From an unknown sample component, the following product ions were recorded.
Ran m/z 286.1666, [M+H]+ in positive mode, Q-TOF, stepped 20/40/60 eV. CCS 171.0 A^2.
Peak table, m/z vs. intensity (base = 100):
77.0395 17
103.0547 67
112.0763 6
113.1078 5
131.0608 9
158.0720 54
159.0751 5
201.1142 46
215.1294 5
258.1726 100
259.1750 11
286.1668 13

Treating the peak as [M+H]+ leaves a neutral of 286.1666 - 1.0073 = 285.1593 Da.
Candidates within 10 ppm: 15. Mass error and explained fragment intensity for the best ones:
C7H21ClFN9 +0.3 ppm, 22%
C15H19N5O +1.3 ppm, 89%
C12H20FN5O2 -2.7 ppm, 24%
C13H24N3O2P -4.5 ppm, 29%
C10H19F4N5 +5.8 ppm, 16%
Selected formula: C15H19N5O (error +1.3 ppm, RDBE 9).
Fragment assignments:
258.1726 C14H20N5+, loss of carbon monoxide (CO)
201.1142 C11H13N4+, loss of C4H7NO
158.0720 C9H8N3+, loss of C6H12N2O
112.0763 C6H10NO+, loss of C9H10N4
77.0395 C6H5+, loss of C9H15N5O; phenyl
Give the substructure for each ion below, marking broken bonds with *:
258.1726 *NCCN(Cc1ncn(-c2ccccc2)n1)C(*)(C)C
201.1142 *CCN(*)Cc1ncn(-c2ccccc2)n1
158.0720 *Cc1ncn(-c2ccccc2)n1
112.0763 *CCNC(=O)C(*)(C)C
The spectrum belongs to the C15H19N5O compound CC1(C)C(=O)NCCN1Cc1ncn(-c2ccccc2)n1.
